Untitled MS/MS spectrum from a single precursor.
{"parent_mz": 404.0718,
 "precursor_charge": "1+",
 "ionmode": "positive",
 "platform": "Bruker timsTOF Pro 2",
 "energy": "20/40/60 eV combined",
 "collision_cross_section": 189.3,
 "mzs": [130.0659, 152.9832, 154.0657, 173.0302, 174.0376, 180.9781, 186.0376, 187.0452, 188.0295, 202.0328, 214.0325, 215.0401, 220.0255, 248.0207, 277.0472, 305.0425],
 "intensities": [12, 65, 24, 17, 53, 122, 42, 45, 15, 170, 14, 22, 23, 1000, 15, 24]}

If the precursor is [M+H]+, then M = 404.0718 - 1.0073 = 403.0645 Da.
Of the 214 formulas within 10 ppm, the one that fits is C16H16F3N3O2S2 (+2.3 ppm, RDBE 9).
Sub-formulas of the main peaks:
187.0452 C11H9NS+, loss of C5H8F3N2O2S
186.0376 C11H8NS+, loss of C5H9F3N2O2S
180.9781 C8H5OS2+, loss of C8H12F3N3O
174.0376 C10H8NS+, loss of C6H9F3N2O2S
152.9832 C7H5S2+, loss of C9H12F3N3O2
Substructure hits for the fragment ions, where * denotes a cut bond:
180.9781 *C(=O)c1c(*)sc2c1CCSC2
152.9832 *c1sc2c(c1*)CCSC2
The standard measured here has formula C16H16F3N3O2S2 and structure O=C(CNC(=O)c1c(-n2cccc2)sc2c1CCSC2)NCC(F)(F)F.
